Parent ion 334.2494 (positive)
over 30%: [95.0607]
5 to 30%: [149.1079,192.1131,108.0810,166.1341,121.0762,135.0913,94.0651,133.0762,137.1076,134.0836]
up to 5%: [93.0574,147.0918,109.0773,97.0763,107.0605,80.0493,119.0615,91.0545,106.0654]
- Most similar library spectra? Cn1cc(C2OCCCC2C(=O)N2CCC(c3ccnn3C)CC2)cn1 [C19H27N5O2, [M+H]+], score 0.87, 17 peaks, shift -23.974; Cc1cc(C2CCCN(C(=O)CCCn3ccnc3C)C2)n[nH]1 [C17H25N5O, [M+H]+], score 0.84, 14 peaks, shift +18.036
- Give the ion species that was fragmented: [M+H]+
- Which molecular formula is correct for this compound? C19H31N3O2
- MS2 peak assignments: 192.1131 C10H14N3O+, 166.1341 C9H16N3+, 149.1079 C9H13N2+, 108.0810 C7H10N+, 95.0607 C5H7N2+
- Structure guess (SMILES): CCC(OC1CCCCC1)C(=O)N1CCC(Cc2cnn(C)c2)C1
- Instrument: Bruker timsTOF Pro 2
- Energy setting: 60 eV
- CCS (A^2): 179.1
